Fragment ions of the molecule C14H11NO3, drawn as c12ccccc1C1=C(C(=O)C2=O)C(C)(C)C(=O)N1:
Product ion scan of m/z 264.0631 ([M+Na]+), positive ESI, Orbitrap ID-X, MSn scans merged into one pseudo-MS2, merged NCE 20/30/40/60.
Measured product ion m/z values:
**TALL [30-100%]** 228.066 [C13H10NO3+] 172.076 [C11H10NO+] 264.064 [C14H11NNaO3+] 130.029 200.071 [C12H10NO2+]
**MEDIUM [5-30%]** 154.065 [C11H8N+] 145.065 182.060 [C12H8NO+] 148.039 [C8H6NO2+] 149.023 [C8H5O3+] 132.044
